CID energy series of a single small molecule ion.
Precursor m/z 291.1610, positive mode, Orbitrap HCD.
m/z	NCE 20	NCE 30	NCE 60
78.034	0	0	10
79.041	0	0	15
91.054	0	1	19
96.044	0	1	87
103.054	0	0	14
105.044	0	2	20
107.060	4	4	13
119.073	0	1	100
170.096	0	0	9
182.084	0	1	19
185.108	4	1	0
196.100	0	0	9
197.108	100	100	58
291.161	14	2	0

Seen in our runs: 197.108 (C13H13N2+) tops the low-energy scan, 119.073 (C8H9N+) tops the high-energy scan.
{"adduct": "[M+H]+", "formula": "C18H18N4", "smiles": "c1ccc(NCc2ccc(CNc3ccccn3)cc2)nc1"}
